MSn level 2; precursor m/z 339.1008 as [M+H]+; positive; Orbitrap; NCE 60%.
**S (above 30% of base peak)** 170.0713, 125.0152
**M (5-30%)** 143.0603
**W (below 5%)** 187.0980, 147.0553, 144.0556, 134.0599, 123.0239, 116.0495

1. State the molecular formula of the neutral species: C18H15ClN4O
2. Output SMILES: O=C(Cc1ccc(Cl)cc1)NCc1nccnc1-c1cccnc1
